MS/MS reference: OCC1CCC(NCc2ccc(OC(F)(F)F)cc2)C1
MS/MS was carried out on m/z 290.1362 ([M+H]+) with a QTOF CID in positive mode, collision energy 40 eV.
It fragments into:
mzs: [109.0451,175.0371]
intensities: [100,999]
CCS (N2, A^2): 166.7
